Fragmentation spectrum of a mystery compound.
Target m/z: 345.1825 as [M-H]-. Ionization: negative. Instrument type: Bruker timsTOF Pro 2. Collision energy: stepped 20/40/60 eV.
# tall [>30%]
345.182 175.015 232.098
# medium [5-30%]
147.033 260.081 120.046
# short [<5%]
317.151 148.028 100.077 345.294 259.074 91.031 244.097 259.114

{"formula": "C19H26N2O4", "smiles": "C(C)(C)(C)C(=O)N1CCOc2ccc(NC(=O)C3CCOCC3)cc21"}
